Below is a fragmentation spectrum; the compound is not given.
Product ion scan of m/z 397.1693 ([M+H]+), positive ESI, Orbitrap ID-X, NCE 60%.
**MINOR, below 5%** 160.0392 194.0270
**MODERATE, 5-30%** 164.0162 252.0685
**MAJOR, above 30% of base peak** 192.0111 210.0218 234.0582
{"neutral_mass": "396.1620", "precursor_ion": "C21H25N4O2S+", "fragments": "234.0582 C12H12NO2S+, 194.0270 C9H8NO2S+, 192.0111 C9H6NO2S+, 164.0162 C8H6NOS+", "formula": "C21H24N4O2S", "rdbe": "12", "groups": "amide; pyridine; piperazine; thiophene", "smiles": "CCCn1ccc2sc(C)c(C(=O)N3CCN(c4ccccn4)CC3)c2c1=O", "name": "2-METHYL-5-PROPYL-3-[4-(PYRIDIN-2-YL)PIPERAZINE-1-CARBONYL]-4H,5H-THIENO[3,2-C]PYRIDIN-4-ONE"}
